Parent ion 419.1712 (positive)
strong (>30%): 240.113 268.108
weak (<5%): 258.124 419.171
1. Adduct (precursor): [M+H]+
2. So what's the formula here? C23H22N4O4
3. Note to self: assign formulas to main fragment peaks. 268.108 C15H14N3O2+, 240.113 C14H14N3O+
4. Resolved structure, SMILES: CCCc1nnc(-c2cc3ccccc3n2CC(=O)Nc2ccc3c(c2)OCCO3)o1
5. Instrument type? Orbitrap ID-X
6. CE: NCE 20
